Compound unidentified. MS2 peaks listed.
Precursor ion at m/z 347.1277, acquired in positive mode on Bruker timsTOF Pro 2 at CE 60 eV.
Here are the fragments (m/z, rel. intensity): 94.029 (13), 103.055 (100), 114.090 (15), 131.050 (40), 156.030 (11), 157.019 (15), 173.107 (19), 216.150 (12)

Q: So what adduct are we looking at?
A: [M+H]+
Q: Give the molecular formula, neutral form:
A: C17H19ClN4O2
Q: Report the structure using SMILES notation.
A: c1ccccc1C1CC(=O)NCCN1C(=O)c1nn(C)c(C)c1Cl
